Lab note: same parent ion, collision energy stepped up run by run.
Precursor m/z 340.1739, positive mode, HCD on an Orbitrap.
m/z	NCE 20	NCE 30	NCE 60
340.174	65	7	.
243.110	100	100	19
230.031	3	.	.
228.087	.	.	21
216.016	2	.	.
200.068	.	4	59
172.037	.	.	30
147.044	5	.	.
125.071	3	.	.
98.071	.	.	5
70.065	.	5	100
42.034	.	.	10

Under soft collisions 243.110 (C12H14F3N2+) leads; under hard collisions 70.065 (C4H8N+) leads.
{"adduct": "[M+H]+", "fragments": "243.110 C12H14F3N2+, 228.087 C11H11F3N2+, 200.068 C10H9F3N+, 172.037 C8H5F3N+, 70.065 C4H8N+", "formula": "C16H20F3N5", "smiles": "Cc1nnc(CN2CCN(c3cccc(C(F)(F)F)c3)CC2)n1C"}
